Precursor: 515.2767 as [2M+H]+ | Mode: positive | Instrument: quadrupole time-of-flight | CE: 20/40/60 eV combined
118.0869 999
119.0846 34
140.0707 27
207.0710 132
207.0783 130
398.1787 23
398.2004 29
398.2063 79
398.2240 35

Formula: C12H17F2N3O
Rdbe: 5
Groups: amide, pyrazole, long alkyl chain
Smiles: FC(F)c1n[nH]cc1C(=O)N1CCCCCCC1
Name: 1-[3-(difluoromethyl)-1H-pyrazole-4-carbonyl]azocane
